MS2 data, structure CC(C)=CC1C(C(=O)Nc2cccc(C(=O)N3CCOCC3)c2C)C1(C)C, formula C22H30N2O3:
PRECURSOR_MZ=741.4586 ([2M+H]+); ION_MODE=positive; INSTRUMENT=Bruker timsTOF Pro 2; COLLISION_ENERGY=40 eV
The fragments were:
LARGE (30-100%): 247.108 [C13H15N2O3+]; 371.234 [C22H31N2O3+] | MEDIUM (5-30%): 284.168 | SMALL (0-5%): 69.071 [C5H9+]; 83.087 [C6H11+]; 125.133 [C9H17+]; 315.170 [C18H23N2O3+]
Ion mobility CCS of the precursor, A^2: 285.7
